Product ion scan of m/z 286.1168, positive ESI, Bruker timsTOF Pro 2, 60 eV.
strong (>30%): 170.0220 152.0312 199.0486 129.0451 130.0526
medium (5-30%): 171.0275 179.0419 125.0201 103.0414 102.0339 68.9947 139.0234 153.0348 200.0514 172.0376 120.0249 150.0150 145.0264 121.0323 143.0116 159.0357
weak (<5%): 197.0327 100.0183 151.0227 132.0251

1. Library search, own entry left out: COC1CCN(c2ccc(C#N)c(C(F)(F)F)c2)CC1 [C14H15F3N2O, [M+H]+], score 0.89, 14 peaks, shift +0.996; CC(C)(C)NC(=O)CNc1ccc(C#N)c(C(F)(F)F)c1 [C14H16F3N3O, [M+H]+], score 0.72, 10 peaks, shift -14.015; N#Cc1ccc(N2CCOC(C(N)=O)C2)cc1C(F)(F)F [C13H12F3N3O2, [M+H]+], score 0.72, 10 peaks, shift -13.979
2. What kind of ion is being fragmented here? [M+H]+
3. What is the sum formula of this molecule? C13H14F3N3O
4. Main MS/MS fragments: 199.0486 C9H6F3N2+; 170.0220 C8H3F3N+; 152.0312 C8H4F2N+
5. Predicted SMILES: CC(C)(CNc1ccc(C#N)c(C(F)(F)F)c1)C(N)=O
6. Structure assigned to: 3-{[4-cyano-3-(trifluoromethyl)phenyl]amino}-2,2-dimethylpropanamide
